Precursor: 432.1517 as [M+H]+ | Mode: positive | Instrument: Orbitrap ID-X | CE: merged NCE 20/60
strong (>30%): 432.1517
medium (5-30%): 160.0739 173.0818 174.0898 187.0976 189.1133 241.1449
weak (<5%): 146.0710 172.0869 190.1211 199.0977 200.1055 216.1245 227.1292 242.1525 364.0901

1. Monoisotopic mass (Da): 431.1450
2. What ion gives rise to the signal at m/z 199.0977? C11H11N4+
3. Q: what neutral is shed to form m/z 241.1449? C6H9NO2S2
4. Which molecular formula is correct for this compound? C20H25N5O2S2
5. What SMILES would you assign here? O=S(=O)(c1cccs1)N1CCCC2(C1)Nc1cccnc1N=C2NC1CCCC1
